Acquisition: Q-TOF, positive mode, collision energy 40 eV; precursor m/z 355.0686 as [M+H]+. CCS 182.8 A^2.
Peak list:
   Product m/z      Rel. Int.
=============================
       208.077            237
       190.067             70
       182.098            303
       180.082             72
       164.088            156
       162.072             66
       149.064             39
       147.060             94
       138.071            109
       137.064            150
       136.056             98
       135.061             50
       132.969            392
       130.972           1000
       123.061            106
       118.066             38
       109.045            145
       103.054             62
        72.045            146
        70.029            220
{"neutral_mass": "354.0605", "precursor_ion": "C16H17ClFN2O2S+", "fragments": "208.077 C11H11FNO2+; 182.098 C10H13FNO+; 164.088 C10H11FN+; 138.071 C8H9FN+; 130.972 C5H4ClS+; 109.045 C7H6F+; 72.045 C3H6NO+; 70.029 C3H4NO+", "formula": "C16H16ClFN2O2S", "rdbe": "9", "groups": "urea, benzene ring, morpholine, thiophene, aryl fluoride, aryl chloride", "smiles": "O=C(NCc1ccc(Cl)s1)N1CCOC(c2ccc(F)cc2)C1"}
